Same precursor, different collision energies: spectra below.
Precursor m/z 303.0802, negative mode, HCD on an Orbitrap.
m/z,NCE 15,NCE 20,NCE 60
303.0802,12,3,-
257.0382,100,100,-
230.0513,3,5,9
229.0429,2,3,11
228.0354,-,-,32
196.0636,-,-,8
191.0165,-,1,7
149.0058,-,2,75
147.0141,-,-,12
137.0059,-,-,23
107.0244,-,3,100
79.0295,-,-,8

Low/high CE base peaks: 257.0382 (C13H9N2O2S-) / 107.0244 (C5H3N2O-).
1. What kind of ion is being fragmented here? [M-H]-
2. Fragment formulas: 257.0382 C13H9N2O2S-; 229.0429 C12H9N2OS-; 228.0354 C12H8N2OS-; 149.0058 C8H5OS-; 137.0059 C7H5OS-; 107.0244 C5H3N2O-
3. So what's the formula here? C15H16N2O3S
4. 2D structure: CCOC(=O)C(Sc1nc(=O)cc(C)[nH]1)c1ccccc1
5. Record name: ETHYL 2-[(4-HYDROXY-6-METHYLPYRIMIDIN-2-YL)SULFANYL]-2-PHENYLACETATE
